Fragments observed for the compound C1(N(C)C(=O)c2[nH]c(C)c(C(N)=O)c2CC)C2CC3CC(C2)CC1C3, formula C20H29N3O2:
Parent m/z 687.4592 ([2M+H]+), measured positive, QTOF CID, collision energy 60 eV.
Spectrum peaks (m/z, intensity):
above 30% of base peak | 210.1244 [C10H16N3O2+]	166.1597 [C11H20N+]	135.1171 [C10H15+]
5-30% | 344.2337 [C20H30N3O2+]	193.0964 [C10H13N2O2+]	179.0820 [C9H11N2O2+]	153.1025 [C8H13N2O+]
below 5% | 287.2138 [C18H27N2O+]	192.1138 [C10H14N3O+]	162.0559 [C9H8NO2+]	136.0767 [C8H10NO+]
CCS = 261.0
